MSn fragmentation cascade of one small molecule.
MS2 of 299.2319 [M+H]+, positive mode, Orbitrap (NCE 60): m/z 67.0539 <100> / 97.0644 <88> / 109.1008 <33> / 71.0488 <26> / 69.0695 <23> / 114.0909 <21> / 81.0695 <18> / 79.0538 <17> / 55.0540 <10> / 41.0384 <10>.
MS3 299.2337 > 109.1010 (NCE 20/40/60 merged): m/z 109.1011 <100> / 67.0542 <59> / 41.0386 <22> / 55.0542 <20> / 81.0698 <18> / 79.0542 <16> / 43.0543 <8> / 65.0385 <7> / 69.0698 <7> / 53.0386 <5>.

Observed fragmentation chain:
C16H31N2O3+ -(C8H18N2O3)-> C8H13+
Formula: C16H30N2O3
What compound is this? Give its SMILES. C1(NC(=O)C(N)C2CCOCC2)CC(OC)C1(CC)CC
